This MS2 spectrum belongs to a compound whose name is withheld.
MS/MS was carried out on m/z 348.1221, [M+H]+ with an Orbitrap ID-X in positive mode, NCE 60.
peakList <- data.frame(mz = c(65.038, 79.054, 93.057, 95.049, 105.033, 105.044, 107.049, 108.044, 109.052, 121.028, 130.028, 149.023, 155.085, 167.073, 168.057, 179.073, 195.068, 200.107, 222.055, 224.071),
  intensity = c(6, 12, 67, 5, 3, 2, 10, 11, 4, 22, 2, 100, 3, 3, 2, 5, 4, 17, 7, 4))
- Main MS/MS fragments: 149.023 C8H5O3+; 121.028 C7H5O2+; 93.057 C6H7N+
- What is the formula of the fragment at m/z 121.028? C7H5O2+
- Which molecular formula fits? C21H17NO4
- Unsaturation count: 14
- 2D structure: c1(NC(=O)c2ccccc2C(=O)O)ccc(Oc2ccc(C)cc2)cc1
